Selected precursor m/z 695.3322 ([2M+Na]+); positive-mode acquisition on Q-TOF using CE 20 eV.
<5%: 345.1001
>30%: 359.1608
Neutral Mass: 336.1710
Formula: C15H21FN6O2
Precursor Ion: C30H42F2N12NaO4+
